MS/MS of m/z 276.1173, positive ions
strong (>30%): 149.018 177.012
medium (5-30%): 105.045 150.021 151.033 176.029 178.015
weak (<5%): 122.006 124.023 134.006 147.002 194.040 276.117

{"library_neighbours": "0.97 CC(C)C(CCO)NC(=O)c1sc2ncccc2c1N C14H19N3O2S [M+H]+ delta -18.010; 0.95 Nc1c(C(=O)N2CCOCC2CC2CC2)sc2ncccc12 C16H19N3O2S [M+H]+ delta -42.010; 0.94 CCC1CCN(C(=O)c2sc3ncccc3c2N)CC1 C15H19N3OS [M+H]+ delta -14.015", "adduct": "[M+H]+", "candidate_formulas": "C10H20ClF2NO3 (+0.2 ppm), C14H17N3OS (+2.9 ppm), C13H19ClFNO2 (+4.3 ppm), C9H17F4N3S (+7.6 ppm); 26 CHNOPSFCl formulas within 10 ppm", "formula": "C14H17N3OS", "fragments": "177.012 C8H5N2OS+, 176.029 C8H6N3S+, 149.018 C7H5N2S+", "name": "3-amino-N-cyclohexylthieno[2,3-b]pyridine-2-carboxamide", "smiles": "Nc1c(C(=O)NC2CCCCC2)sc2ncccc12", "instrument": "Bruker timsTOF Pro 2", "collision_energy": "40 eV", "ccs": "170.6"}
